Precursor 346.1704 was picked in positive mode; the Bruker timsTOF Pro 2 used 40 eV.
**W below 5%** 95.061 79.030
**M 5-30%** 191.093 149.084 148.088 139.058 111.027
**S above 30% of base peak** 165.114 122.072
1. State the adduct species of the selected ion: [M+H]+
2. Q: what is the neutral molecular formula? C17H23N5OS
3. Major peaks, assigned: 165.114 C8H13N4+, 148.088 C8H10N3+, 122.072 C6H8N3+
4. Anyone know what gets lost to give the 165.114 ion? C9H11NOS
5. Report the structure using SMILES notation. Cc1ccc(CC(C)NC(=O)N2CCN(c3cnccn3)CC2)s1
